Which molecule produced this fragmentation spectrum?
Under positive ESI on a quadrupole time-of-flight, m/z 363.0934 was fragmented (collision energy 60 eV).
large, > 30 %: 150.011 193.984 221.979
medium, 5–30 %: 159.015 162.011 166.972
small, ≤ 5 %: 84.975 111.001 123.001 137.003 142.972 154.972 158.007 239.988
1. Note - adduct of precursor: [M+H]+
2. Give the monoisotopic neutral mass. 362.0856
3. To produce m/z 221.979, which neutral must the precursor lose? C8H15NO
4. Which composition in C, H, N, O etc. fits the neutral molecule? C18H19ClN2O2S
5. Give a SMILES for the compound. O=C(c1csc(-c2ccccc2Cl)n1)N1CCC2(CCCOC2)C1
